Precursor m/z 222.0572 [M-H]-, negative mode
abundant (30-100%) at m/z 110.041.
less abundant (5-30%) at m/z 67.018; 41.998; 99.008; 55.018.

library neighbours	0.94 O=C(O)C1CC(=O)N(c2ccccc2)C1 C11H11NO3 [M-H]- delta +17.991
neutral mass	223.0645
candidate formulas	C11H10FNO3 (0.0 ppm), C8H15Cl2N3 (+0.8 ppm), C9H12F3NS (+1.0 ppm), C7H9N7S (+2.1 ppm), C6H11ClFN5O (+3.9 ppm); 6 CHNOPSFCl formulas within 5 ppm
formula	C11H10FNO3
diagnostic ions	41.998 = cyanate
smiles	O=C(O)C1CC(=O)N(c2ccc(F)cc2)C1
instrument	Orbitrap ID-X
collision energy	60% (normalized)
